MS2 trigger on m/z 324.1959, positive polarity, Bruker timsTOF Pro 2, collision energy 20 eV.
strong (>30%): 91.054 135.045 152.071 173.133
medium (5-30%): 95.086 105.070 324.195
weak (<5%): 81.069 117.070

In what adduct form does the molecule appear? [M+H]+. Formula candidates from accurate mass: C21H25NO2 (+0.3 ppm), C14H25N7S (-1.8 ppm), C14H22FN7O (+5.1 ppm), C11H26FN7OS (-5.4 ppm), C14H30FN3S2 (+6.5 ppm); 23 CHNOPSFCl formulas within 10 ppm. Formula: C21H25NO2. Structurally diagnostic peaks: 91.054 = benzyl/tropylium. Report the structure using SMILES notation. O=C(O)c1cccc(CNC2(Cc3ccccc3)CCCCC2)c1.
